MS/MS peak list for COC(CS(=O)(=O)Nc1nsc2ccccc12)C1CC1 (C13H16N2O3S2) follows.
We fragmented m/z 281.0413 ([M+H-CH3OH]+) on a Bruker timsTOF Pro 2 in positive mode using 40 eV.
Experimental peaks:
67.054	18	C5H7+
105.045	31
109.011	9
118.053	16
122.006	32
134.006	35	C7H4NS+
136.022	19	C7H6NS+
149.017	52	C7H5N2S+
150.025	100	C7H6N2S+
163.033	48
175.032	15
189.049	8
